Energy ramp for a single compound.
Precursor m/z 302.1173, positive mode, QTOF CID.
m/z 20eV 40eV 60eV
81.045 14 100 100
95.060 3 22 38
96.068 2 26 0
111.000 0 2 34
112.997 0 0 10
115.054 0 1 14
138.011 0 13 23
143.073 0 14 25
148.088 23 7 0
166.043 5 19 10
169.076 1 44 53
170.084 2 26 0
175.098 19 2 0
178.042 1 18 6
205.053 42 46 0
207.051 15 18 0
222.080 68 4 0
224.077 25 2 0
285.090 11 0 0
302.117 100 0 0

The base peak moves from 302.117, C15H17ClN5+, at the lowest energy to 81.045, C4H5N2+, at the highest.
1. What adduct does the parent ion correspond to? [M+H]+
2. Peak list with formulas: 285.090 C15H14ClN4+, 222.080 C11H13ClN3+, 205.053 C11H10ClN2+, 175.098 C9H11N4+, 170.084 C11H10N2+, 169.076 C11H9N2+, 111.000 C6H4Cl+, 96.068 C5H8N2+
3. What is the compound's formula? C15H16ClN5
4. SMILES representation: c1(CC)c(NCc2cn[nH]c2)cnn1-c1ccccc1Cl
5. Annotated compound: 1-(2-chlorophenyl)-5-ethyl-N-[(1H-pyrazol-4-yl)methyl]-1H-pyrazol-4-amine
